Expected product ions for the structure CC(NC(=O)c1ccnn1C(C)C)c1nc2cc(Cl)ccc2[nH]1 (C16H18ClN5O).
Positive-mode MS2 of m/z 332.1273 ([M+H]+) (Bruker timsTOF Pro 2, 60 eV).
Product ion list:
# over 30%
95.025 [C4H3N2O+] 99.000 126.012 143.061 [C9H7N2+] 144.069 [C9H8N2+] 179.038 [C9H8ClN2+]
# 5 to 30%
90.035 [C6H4N+] 116.050 118.053 153.022 [C7H6ClN2+]
# up to 5%
89.039 91.042 [C6H5N+] 142.054
CCS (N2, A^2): 184.6
